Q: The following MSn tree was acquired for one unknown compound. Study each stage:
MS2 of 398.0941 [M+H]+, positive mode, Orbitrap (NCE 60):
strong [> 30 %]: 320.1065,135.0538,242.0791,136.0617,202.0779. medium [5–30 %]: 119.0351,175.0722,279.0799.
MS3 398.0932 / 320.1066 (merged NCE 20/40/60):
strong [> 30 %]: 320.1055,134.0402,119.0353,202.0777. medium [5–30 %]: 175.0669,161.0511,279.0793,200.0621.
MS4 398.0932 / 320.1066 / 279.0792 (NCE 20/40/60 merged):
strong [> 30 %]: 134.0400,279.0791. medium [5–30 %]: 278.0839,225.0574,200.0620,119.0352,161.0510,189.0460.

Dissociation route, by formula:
C18H14ClFN7O+, minus C2H3ClO gives C16H11FN7+, minus C2H3N gives C14H8FN6+
1. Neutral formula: C18H13ClFN7O
2. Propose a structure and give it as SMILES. n1cnc2nc[nH]c2c1-n1nc(C)c2c1NC(=O)CC2c1ccc(F)cc1Cl
3. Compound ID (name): TM-N1324
